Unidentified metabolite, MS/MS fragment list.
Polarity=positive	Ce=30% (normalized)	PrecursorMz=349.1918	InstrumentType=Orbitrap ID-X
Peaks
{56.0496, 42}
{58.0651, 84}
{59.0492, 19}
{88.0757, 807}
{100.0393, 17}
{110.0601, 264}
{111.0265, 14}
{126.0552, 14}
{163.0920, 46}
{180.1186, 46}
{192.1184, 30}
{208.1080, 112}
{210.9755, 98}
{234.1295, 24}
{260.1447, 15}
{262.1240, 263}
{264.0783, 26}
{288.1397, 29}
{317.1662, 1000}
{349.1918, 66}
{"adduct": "[M+H]+", "formula": "C19H25FN2O3", "smiles": "COCCN1CC(C(=O)N2CCCC2Cc2cccc(F)c2)CC1=O"}
